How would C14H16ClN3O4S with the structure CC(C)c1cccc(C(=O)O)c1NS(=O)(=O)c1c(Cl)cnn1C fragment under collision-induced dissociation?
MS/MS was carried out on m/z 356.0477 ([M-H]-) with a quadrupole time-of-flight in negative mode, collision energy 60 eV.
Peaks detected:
72.9719 [53]
77.9641 [47] [NO2S-]
87.9952 [100]
115.0059 [51] [C4H4ClN2-]
115.9784 [12]
116.0506 [6] [C8H6N-]
131.0009 [13]
132.0813 [4] [C9H10N-]
154.0663 [4]
162.0584 [3]
193.9796 [11] [C4H5ClN3O2S-]
260.0487 [7]
